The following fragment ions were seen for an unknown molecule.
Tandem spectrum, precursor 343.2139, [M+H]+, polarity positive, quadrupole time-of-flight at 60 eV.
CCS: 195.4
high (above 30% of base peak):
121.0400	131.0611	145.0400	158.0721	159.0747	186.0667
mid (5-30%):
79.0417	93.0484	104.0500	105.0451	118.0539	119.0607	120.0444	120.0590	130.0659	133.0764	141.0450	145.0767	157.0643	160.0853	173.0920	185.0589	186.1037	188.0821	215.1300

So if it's [M+H]+, the molecule itself is 343.2139 - 1.0073 = 342.2066 Da.
Formula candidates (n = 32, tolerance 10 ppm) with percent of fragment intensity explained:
C12H26N10S +1.1 ppm, 38%
C19H26N4O2 +3.1 ppm, 86%
C14H27ClN8 +5.6 ppm, 55%
C14H24F2N8 -7.5 ppm, 37%
C12H23FN10O +7.6 ppm, 52%
Preferred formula C19H26N4O2 -- +3.1 ppm, RDBE 9, strongest fragment support.
Identify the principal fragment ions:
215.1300 C12H15N4+, loss of C7H12O2
188.0821 C10H10N3O+, loss of C9H17NO
186.0667 C10H8N3O+, loss of C9H19NO
158.0721 C9H8N3+, loss of C10H19NO2
145.0400 C8H5N2O+, loss of C11H22N2O
141.0450 C9H5N2+, loss of C10H22N2O2
130.0659 C9H8N+, loss of C10H19N3O2
121.0400 C6H5N2O+, loss of C13H22N2O
79.0417 C5H5N+, loss of C14H22N3O2
Portions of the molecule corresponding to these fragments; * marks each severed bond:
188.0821 *C(=O)c1cnn(-c2ccncc2)c1C
186.0667 *C(=O)c1cnn(-c2ccncc2)c1C
158.0721 *c1cnn(-c2ccncc2)c1C
79.0417 *c1ccncc1
Annotation: Cc1c(C(=O)N2CCOC(C(C)(C)C)CC2)cnn1-c1ccncc1, C19H26N4O2
